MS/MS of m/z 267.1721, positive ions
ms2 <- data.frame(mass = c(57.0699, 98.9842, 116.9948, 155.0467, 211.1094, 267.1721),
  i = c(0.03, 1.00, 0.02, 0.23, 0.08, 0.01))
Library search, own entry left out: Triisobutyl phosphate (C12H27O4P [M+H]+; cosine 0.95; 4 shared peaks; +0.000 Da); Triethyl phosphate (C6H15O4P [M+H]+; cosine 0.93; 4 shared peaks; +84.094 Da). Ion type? [M+H]+. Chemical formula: C12H27O4P. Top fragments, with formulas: 211.1094 C8H20O4P+; 155.0467 C4H12O4P+. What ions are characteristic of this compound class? 57.0699 = butyl cation. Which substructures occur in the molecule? phosphate. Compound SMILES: CCCCOP(=O)(OCCCC)OCCCC. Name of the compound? Tributyl phosphate. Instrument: Orbitrap ID-X. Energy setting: NCE 15/20/60 merged.
